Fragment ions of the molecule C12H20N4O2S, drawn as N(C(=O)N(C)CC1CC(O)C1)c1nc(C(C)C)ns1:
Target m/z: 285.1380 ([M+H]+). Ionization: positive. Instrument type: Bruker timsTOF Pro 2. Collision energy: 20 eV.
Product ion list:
**faint (0-5%)** 67.0545 [C5H7+] / 172.0344
**moderate (5-30%)** 98.0967 [C6H12N+]
**intense (30-100%)** 116.1074 [C6H14NO+] / 170.0387 [C6H8N3OS+] / 285.1387 [C12H21N4O2S+]
Ion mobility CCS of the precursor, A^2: 165.0
